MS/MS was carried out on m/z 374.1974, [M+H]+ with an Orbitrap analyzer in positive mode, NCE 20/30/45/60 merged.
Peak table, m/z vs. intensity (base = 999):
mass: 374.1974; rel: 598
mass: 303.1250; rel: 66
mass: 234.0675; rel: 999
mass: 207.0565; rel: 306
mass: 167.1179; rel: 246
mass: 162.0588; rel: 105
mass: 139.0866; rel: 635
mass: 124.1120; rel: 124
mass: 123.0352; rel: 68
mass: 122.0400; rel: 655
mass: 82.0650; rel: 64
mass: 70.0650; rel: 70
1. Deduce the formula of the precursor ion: C19H25FN5O2+
2. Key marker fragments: 70.0650 = pyrrolinium (proline/pyrrolidine immonium)
3. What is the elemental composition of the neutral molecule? C19H24FN5O2
4. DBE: 10
5. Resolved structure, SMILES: c1(F)ccc(N2N=C(C(=O)N3CCC(N4CCCC4)C3)CC2C(N)=O)cc1
